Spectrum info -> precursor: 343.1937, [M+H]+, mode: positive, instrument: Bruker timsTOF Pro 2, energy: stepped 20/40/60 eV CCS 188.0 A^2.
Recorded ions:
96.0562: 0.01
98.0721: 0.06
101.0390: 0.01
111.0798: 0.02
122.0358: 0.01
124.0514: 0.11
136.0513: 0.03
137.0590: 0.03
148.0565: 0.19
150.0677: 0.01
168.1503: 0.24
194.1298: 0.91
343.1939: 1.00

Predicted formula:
C19H23FN4O
Canonical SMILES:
n1(C)nc(CCC(C)C)cc1NC(=O)Cc1c[nH]c2ccc(F)cc12
